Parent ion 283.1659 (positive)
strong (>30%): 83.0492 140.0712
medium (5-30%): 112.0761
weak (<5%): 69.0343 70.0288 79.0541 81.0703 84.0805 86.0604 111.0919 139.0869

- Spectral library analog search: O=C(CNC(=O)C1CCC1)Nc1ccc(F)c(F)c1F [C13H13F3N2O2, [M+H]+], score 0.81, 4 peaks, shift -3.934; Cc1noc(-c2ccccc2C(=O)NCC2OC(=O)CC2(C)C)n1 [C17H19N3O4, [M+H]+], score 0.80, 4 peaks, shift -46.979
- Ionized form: [M+H]+
- Computed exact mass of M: 282.1580
- Possible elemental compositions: C14H22N2O4 (+2.4 ppm), C12H27FN2S2 (-4.8 ppm), C15H23FN2S (+7.2 ppm), C14H25ClF2O (+8.6 ppm); 18 CHNOPSFCl formulas within 10 ppm
- Which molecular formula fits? C14H22N2O4
- SMILES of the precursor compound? O=C(CC1CCOCC1)NCCN1C(=O)CCCC1=O
- Instrument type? Bruker timsTOF Pro 2
- Energy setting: 60 eV
- Collision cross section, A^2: 167.5
